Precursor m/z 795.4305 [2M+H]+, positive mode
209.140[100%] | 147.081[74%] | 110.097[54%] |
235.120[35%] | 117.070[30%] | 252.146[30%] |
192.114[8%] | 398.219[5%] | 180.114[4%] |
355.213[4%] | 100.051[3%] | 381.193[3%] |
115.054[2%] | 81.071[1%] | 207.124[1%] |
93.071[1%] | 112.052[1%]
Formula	C21H27N5O3
Precursor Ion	C42H55N10O6+
Smiles	Cn1c(C2C(C3CC3)CCN2C(=O)NCc2ccc3c(c2)COCC3)n[nH]c1=O
Instrument	Bruker timsTOF Pro 2
Collision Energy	60 eV
Ccs	259.1
